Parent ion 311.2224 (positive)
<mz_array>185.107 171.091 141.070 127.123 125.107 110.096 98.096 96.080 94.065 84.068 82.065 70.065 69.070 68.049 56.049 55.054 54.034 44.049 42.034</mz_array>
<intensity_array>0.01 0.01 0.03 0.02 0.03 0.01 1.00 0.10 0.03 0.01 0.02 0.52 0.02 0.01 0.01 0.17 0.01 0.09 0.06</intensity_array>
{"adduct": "[M+H]+", "neutral_mass": "310.2157", "formula": "C19H26N4", "groups": "tertiary amine; benzene ring; piperidine; imidazole", "smiles": "C1C(n2c(C3CC3)nc3ccccc32)CN1C1CCN(C)CC1", "instrument": "Orbitrap ID-X", "collision_energy": "NCE 60%"}
